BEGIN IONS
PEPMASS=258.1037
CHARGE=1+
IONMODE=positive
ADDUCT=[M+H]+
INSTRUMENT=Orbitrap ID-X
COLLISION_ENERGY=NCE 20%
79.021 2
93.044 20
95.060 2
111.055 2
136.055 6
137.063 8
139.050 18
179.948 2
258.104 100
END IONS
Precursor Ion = C14H13FN3O+
Formula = C14H12FN3O
Groups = amide; benzene ring; pyrimidine; aryl fluoride
Smiles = Cc1cc(C(=O)N2CCc3cc(F)ccc32)ncn1
